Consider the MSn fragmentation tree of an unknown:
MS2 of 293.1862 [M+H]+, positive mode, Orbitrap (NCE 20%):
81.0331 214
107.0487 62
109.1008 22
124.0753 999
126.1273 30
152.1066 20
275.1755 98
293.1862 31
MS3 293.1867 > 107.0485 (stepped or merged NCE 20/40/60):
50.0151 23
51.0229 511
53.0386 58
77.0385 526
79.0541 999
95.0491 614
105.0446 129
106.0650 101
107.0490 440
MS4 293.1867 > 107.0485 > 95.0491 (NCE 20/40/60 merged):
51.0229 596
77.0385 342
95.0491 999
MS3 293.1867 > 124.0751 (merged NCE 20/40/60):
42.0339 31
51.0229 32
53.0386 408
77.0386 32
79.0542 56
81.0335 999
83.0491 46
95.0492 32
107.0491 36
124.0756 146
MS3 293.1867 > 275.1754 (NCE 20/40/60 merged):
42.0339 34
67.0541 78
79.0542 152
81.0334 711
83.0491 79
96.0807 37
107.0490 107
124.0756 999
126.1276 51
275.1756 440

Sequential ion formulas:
C16H25N2O3+ -(C9H18N2O2)-> C7H7O+ -(C)-> C6H7O+
C16H25N2O3+ -(C9H15NO2)-> C7H10NO+
C16H25N2O3+ -(H2O)-> C16H23N2O2+
- Provide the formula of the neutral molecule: C16H24N2O3
- Any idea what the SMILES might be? O=C(NCCC1CCCCC1O)NC1CC1c1ccco1
